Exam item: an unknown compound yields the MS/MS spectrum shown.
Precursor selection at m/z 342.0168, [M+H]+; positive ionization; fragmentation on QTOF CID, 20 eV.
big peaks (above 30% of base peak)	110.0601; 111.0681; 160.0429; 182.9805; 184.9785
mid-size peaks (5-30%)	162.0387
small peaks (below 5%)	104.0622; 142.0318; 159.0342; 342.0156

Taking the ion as [M+H]+, the neutral mass is 342.0168 - 1.0073 = 341.0095 Da.
The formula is C14H16BrNO2S (+3.0 ppm, RDBE 7).
Annotated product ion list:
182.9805 C8H8Br+, loss of C6H9NO2S
160.0429 C6H10NO2S+, loss of C8H7Br
111.0681 C6H9NO+, loss of C8H8BrOS
110.0601 C6H8NO+, loss of C8H9BrOS
All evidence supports C14H16BrNO2S with the connectivity o1c(CS(=O)C(C)c2cccc(Br)c2)nc(C)c1C.
